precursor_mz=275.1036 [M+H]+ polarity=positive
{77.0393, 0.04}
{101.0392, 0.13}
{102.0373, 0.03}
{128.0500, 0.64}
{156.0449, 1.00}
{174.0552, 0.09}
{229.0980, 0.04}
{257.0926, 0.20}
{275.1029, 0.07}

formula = C14H14N2O4
fragments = 257.0926 C14H13N2O3+, 229.0980 C13H13N2O2+, 156.0449 C10H6NO+, 128.0500 C9H6N+, 77.0393 C6H5+
diagnostic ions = 77.0393 = phenyl
groups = carboxylic acid; amide; alcohol; benzene ring; pyridine
name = (2R,3S)-3-hydroxy-2-[(quinolin-8-yl)formamido]butanoic acid
smiles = CC(O)C(NC(=O)c1cccc2cccnc12)C(=O)O
instrument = Bruker timsTOF Pro 2
collision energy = 20/40/60 eV combined
